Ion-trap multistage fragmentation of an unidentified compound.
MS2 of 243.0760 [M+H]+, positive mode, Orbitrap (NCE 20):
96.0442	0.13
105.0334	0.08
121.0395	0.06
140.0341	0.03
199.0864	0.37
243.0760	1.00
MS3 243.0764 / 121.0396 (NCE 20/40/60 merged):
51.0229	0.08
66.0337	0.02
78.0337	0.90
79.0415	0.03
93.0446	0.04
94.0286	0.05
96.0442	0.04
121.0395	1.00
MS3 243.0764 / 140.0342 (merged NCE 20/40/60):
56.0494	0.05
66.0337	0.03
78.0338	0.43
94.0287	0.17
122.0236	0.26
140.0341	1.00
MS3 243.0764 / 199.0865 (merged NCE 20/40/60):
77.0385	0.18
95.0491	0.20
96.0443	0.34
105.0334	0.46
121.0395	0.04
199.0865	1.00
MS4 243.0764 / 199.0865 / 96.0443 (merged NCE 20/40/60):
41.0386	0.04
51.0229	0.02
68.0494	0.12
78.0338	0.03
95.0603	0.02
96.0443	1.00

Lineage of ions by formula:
C13H11N2O3+, minus C7H6O2 gives C6H5N2O+
C13H11N2O3+, minus CO2 gives C12H11N2O+, minus C7H5N gives C5H6NO+
Question: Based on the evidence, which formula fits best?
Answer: C13H10N2O3
Question: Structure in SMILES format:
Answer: O=C(Nc1cnccc1C(=O)O)c1ccccc1
